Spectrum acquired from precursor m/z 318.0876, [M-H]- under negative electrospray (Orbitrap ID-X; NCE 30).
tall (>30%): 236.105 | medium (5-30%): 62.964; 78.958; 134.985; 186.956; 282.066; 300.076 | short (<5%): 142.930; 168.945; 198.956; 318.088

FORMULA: C9H23NO7P2
SMILES: O=P(O)(O)C(O)(CCN(C)CCCCC)P(=O)(O)O
NAME: Ibandronic Acid
